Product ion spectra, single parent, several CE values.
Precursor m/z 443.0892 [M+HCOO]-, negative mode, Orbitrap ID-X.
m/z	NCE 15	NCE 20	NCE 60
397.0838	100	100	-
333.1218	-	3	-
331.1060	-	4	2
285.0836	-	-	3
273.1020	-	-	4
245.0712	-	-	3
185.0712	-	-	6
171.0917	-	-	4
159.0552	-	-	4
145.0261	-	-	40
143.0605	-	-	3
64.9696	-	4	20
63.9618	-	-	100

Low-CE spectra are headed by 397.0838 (C18H16F3N2O3S-); high-CE spectra are headed by 63.9618 (O2S-).
fragments: 397.0838 C18H16F3N2O3S-, 64.9696 HO2S-, 63.9618 O2S-
formula: C18H17F3N2O3S
smiles: O=C(Nc1ccc(N2CCCCS2(=O)=O)cc1)c1ccccc1C(F)(F)F
